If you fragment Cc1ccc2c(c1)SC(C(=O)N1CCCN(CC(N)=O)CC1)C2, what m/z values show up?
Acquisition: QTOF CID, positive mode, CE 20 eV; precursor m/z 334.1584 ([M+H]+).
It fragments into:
n	Ion m/z	height	Annotation
1	334.159	100	C17H24N3O2S+
2	289.138	48	C16H21N2OS+
3	158.129	21	C7H16N3O+
4	234.095	17	C13H16NOS+
5	246.095	11	C14H16NOS+
6	149.042	5	C9H9S+
7	113.108	4	C6H13N2+
8	140.118	2	C7H14N3+
CCS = 174.2
